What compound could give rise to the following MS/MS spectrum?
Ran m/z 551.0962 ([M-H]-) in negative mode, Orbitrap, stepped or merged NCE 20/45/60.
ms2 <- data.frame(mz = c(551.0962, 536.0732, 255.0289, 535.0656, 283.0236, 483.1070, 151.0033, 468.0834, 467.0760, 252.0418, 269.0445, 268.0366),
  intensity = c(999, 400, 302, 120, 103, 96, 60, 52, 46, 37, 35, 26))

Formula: C31H20O10
Name: 4'-O-Methylochnaflavone
Smiles: Oc1cc(O)cc2oc(-c3ccc(OC)c(Oc4ccc(-c5cc(=O)c6c(O)cc(O)cc6o5)cc4)c3)cc(=O)c12
Main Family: Ochnaceae
